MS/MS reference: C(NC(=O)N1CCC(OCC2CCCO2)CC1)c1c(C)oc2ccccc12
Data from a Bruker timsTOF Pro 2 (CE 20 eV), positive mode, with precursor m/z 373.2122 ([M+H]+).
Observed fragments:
peak_mz:85.065 rel:6 annotation:C5H9O+ | peak_mz:110.061 rel:27 annotation:C6H8NO+ | peak_mz:128.071 rel:5 annotation:C6H10NO2+ | peak_mz:139.088 rel:12 annotation:C7H11N2O+ | peak_mz:145.066 rel:35 annotation:C10H9O+ | peak_mz:212.129 rel:85 annotation:C11H18NO3+ | peak_mz:229.155 rel:100 annotation:C11H21N2O3+ | peak_mz:241.155 rel:12 annotation:C12H21N2O3+
Collision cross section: 181.6
